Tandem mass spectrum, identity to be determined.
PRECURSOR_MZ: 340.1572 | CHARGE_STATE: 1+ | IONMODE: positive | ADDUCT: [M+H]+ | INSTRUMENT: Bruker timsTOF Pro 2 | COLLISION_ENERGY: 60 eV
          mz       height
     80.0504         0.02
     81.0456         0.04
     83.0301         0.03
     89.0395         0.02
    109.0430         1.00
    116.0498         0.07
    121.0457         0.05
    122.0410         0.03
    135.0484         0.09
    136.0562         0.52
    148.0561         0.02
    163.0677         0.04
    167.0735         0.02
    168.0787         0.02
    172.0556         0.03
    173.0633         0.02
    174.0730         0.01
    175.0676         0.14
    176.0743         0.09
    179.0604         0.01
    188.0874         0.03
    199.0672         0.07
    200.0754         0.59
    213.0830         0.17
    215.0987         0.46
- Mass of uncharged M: 339.1495
- Give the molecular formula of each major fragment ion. 215.0987 C13H12FN2+, 213.0830 C13H10FN2+, 200.0754 C12H9FN2+, 176.0743 C10H9FN2+, 175.0676 C10H8FN2+
- Which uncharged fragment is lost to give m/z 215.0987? C5H7N3O
- Top-ranked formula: C18H18FN5O
- Suggested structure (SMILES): Cn1cnc(C(=O)N2CCCC2c2nc(-c3ccccc3F)c[nH]2)c1
